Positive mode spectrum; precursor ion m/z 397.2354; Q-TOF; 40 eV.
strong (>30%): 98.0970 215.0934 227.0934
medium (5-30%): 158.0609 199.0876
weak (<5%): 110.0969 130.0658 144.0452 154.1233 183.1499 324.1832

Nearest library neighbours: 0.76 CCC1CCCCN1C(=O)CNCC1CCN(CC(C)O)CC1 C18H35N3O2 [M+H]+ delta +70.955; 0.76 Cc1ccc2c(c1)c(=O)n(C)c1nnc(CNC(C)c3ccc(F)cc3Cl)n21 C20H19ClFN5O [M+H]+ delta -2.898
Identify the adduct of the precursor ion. [M+H]+
Formula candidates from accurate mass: C19H37ClO6 (+0.6 ppm), C21H28N6O2 (+1.9 ppm), C16H29ClN10 (+4.1 ppm), C23H34F2OS (-4.3 ppm), C16H28F4N6O (+5.2 ppm); 56 CHNOPSFCl formulas within 10 ppm
Which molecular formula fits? C21H28N6O2
Exercise: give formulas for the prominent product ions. 227.0934 C12H11N4O+, 215.0934 C11H11N4O+, 98.0970 C6H12N+
Any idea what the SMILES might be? c12cc(C)ccc1n1c(CNC3(C(=O)NCC)CCCCC3)nnc1n(C)c2=O
